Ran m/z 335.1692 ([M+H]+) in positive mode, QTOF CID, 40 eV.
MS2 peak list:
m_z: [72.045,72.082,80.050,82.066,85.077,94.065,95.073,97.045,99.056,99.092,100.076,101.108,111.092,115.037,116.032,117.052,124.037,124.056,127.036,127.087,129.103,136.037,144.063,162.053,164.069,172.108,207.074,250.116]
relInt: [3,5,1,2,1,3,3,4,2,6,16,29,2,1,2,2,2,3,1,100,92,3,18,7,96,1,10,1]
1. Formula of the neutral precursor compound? C14H21F3N4O2
2. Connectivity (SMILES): N1(CC)CCN(C(=O)NCC23CNCC2(C(F)(F)F)C3)CC1=O
